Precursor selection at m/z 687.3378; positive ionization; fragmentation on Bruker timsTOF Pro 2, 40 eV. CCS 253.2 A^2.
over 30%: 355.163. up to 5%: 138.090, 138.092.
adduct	[2M+Na]+
neutral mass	332.1736
formula	C18H24N2O4
rdbe	8
groups	methoxy, urea, benzene ring, furan
smiles	COc1cccc2cc(C(C)NC(=O)N(C)CC3CCCO3)oc12
